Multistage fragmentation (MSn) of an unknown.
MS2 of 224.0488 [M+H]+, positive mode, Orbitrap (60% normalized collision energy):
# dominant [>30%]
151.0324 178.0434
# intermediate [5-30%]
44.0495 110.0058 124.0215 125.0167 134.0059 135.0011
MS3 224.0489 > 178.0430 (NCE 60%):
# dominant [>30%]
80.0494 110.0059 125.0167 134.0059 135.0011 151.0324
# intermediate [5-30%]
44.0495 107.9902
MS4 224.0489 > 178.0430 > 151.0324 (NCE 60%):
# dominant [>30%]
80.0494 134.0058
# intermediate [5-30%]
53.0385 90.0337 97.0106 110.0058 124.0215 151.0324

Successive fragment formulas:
C9H10N3O2S+ -(CH2O2)-> C8H8N3S+ -(CHN)-> C7H7N2S+
{"formula": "C9H9N3O2S", "smiles": "CC(Nc1ncnc2sccc12)C(=O)O"}
